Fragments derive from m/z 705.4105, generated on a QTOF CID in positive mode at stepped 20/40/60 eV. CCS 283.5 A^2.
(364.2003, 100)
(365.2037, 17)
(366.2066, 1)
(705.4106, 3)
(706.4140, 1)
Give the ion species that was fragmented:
[2M+Na]+
What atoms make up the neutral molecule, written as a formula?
C20H27N3O2
